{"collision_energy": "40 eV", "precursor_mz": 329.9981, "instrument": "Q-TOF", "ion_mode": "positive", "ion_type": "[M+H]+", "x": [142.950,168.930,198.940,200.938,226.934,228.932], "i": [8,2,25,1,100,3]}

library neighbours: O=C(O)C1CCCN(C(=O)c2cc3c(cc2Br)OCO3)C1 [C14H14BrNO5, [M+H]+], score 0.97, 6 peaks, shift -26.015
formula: C12H12BrNO5
fragments: 226.934 C8H4BrO3+; 198.940 C7H4BrO2+; 142.950 C5H4Br+
groups: carboxylic acid, amide, benzene ring, aryl bromide
smiles: CN(CCC(=O)O)C(=O)c1cc2c(cc1Br)OCO2
